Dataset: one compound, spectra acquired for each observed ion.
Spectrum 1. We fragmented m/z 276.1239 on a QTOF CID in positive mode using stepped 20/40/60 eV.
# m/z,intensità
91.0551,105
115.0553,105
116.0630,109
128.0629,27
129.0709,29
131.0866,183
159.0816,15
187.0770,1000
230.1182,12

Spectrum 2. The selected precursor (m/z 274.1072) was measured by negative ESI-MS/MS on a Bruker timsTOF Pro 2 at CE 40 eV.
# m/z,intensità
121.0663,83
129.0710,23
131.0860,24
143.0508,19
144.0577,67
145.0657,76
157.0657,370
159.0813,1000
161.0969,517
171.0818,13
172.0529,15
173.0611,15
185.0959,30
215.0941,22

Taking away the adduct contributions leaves 275.1166 from 276.1239 as [M+H]+; 275.1145 from 274.1072 as [M-H]-.
Predicted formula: C15H17NO4
Exercise: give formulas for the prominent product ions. from the [M-H]- precursor, 161.0969 C11H13O-; 159.0813 C11H11O-; 157.0657 C11H9O-; 145.0657 C10H9O-; 144.0577 C10H8O-
Can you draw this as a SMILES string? Cc1ccc(C)c2c(C)c(C(=O)NC(C)C(=O)O)oc12
